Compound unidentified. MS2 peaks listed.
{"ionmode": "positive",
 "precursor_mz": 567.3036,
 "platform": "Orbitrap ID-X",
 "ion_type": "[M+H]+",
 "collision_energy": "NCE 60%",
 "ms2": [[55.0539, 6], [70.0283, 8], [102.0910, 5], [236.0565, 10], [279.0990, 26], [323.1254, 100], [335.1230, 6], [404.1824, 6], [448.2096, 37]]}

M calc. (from [M+H]+): 567.3036 - 1.0073 = 566.2963 Da
Candidates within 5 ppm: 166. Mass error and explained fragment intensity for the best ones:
C24H43FN4O10 0.0 ppm, 97%
C28H38N8O5 -0.3 ppm, 100%
C28H46N4O4S2 +0.5 ppm, 100%
C30H41F3N2O5 -0.8 ppm, 95%
C25H47N2O10P -0.9 ppm, 93%
Tied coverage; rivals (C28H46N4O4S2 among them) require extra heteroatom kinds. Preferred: C28H38N8O5, -0.3 ppm, RDBE 14.
Identify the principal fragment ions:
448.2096 C23H26N7O3+, loss of C5H13NO2
404.1824 C21H22N7O2+, loss of C7H17NO3
323.1254 C16H15N6O2+, loss of C12H24N2O3
102.0910 C5H12NO+, loss of C23H27N7O4
70.0283 C3H4NO+, loss of C25H35N7O4
55.0539 C4H7+, loss of C24H32N8O5
Substructure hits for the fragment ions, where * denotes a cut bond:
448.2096 *CCn1ncc2c(N3CCOCC3)nc(-c3ccc(NC(=O)N4CCOC(C)C4)cc3)nc21
323.1254 *C(=O)Nc1ccc(-c2nc(N3CCOCC3)c3cnn(*)c3n2)cc1
102.0910 *N1CCOC(C)C1
70.0283 *CCC(=O)N*
The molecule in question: HDACs/mTOR Inhibitor 1 (C28H38N8O5), SMILES CC1CN(C(=O)Nc2ccc(-c3nc(N4CCOCC4)c4cnn(CCCCCCC(=O)NO)c4n3)cc2)CCO1.
